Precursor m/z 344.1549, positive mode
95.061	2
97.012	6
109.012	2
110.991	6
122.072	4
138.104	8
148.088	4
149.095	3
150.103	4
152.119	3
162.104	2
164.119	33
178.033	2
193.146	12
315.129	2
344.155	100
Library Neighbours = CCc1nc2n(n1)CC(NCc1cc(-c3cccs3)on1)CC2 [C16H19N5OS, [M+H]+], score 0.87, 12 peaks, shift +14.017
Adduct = [M+H]+
Neutral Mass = 343.1467
Formula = C17H21N5OS
Precursor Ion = C17H22N5OS+
Fragments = 193.146 C10H17N4+, 164.119 C9H14N3+, 150.103 C8H12N3+, 148.088 C8H10N3+, 138.104 C7H12N3+, 122.072 C6H8N3+
Groups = secondary amine; thiophene
Smiles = CC(C)c1nc2n(n1)CC(NCc1cc(-c3cccs3)on1)CC2
Instrument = Bruker timsTOF Pro 2
Collision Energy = 20/40/60 eV combined
Ccs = 181.8
